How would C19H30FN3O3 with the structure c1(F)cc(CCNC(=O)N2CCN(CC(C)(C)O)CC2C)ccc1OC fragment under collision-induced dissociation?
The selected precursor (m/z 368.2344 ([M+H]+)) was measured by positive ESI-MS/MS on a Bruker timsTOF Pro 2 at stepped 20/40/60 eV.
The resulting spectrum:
strong (above 30% of base peak)	155.1550, 173.1659
medium (5-30%)	97.0766, 112.1126, 140.1314
weak (below 5%)	98.0841, 98.0970, 99.0923, 368.2349
